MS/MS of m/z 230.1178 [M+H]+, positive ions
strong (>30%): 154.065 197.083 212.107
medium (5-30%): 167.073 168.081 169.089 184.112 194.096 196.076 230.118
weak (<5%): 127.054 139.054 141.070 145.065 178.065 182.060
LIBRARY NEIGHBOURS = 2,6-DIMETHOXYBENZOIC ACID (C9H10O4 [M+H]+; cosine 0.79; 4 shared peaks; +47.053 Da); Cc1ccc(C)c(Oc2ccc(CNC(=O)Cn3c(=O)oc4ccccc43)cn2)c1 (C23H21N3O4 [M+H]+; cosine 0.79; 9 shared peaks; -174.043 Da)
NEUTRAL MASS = 229.1103
FORMULA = C14H15NO2
SMILES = Cc1ccc(-n2c(C)ccc2C)c(C(=O)O)c1
INSTRUMENT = Orbitrap ID-X, MSn scans merged into one pseudo-MS2
COLLISION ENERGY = merged NCE 20/30/40/60
